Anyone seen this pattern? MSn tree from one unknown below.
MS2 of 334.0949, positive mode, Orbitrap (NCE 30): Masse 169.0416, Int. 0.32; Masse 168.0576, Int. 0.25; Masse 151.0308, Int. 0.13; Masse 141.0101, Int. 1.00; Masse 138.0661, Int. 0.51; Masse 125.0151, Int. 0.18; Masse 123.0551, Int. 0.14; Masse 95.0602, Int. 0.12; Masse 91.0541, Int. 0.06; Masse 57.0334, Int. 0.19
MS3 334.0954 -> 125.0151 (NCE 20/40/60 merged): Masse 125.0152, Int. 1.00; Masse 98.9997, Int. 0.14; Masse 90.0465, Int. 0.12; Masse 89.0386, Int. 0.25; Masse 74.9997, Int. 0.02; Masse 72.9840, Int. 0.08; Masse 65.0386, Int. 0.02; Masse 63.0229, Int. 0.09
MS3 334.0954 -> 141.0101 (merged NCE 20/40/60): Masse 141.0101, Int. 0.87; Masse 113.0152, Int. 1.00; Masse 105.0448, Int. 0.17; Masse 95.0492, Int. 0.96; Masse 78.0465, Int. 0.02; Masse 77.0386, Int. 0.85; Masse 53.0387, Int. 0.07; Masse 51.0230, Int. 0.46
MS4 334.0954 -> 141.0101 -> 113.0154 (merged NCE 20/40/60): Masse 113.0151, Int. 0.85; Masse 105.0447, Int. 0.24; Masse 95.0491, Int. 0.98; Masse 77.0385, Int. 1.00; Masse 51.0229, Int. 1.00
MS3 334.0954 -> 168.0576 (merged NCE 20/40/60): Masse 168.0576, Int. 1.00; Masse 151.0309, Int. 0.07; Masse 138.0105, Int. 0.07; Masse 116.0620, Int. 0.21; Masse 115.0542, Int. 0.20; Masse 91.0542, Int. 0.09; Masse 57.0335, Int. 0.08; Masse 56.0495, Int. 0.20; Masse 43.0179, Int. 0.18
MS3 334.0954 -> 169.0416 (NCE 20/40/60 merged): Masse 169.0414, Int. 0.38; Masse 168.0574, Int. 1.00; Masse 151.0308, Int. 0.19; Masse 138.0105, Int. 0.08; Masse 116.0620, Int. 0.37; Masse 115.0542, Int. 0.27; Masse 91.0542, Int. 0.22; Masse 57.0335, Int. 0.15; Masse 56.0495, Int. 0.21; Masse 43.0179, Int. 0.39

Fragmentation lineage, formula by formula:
C16H17ClN3O3+ -(C9H11N3O3)-> C7H6Cl+
C16H17ClN3O3+ -(C9H11N3O2)-> C7H6ClO+ -(CO)-> C6H6Cl+
C16H17ClN3O3+ -(C7H6N2O3)-> C9H11ClN+
C16H17ClN3O3+ -(C7H7N3O2)-> C9H10ClO+
adduct: [M+H]+
formula: C16H16ClN3O3
smiles: CCC(NC(=O)c1ccnc(C)n1)(C(=O)O)c1ccc(Cl)cc1
